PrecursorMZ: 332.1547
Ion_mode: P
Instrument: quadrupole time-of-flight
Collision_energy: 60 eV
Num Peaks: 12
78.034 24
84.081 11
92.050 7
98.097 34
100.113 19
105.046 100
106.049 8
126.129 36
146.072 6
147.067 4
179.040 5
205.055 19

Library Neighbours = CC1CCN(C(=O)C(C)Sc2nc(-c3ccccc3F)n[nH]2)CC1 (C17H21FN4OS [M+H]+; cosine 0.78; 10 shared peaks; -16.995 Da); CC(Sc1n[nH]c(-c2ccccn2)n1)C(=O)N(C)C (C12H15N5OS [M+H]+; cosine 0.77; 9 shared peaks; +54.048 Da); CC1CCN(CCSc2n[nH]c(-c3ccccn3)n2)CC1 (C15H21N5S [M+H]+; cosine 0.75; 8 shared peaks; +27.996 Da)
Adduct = [M+H]+
Formula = C16H21N5OS
Fragments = 205.055 C9H9N4S+, 126.129 C8H16N+, 100.113 C6H14N+, 98.097 C6H12N+, 78.034 C5H4N+
Groups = amide; thioether; pyridine; piperidine
Smiles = CC1CCN(C(=O)C(C)Sc2n[nH]c(-c3ccccn3)n2)CC1
